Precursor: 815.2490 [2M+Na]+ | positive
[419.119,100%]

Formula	C19H19F3N2O4
Rdbe	10
Instrument	Bruker timsTOF Pro 2
Collision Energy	20 eV
Ccs	275.6
